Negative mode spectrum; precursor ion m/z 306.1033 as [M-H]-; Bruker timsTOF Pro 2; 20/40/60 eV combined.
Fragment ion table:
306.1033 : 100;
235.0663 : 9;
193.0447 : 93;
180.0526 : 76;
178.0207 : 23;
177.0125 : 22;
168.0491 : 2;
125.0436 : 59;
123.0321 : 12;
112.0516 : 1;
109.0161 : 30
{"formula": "C13H17N5O2S", "groups": "amide; thiophene", "smiles": "CNC(=O)Cn1cnc(NC(=O)c2ccc(C(C)C)s2)n1"}
